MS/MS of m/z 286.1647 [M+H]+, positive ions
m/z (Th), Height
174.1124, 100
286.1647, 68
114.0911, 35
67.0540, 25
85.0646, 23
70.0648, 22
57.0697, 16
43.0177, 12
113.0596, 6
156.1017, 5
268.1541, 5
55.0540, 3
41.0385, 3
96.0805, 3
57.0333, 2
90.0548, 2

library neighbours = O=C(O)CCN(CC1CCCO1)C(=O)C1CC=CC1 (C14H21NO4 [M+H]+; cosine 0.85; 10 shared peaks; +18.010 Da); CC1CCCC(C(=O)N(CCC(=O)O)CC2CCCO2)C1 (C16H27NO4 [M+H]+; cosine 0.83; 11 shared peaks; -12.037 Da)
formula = C14H23NO5
fragments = 174.1124 C8H16NO3+, 114.0911 C6H12NO+, 113.0596 C6H9O2+, 85.0646 C5H9O+, 70.0648 C4H8N+, 67.0540 C5H7+, 57.0697 C4H9+, 43.0177 C2H3O+
smiles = O1CCCC(C(=O)N(CCC(=O)O)CC2CCCO2)C1
instrument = Orbitrap ID-X
collision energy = merged NCE 20/30/60
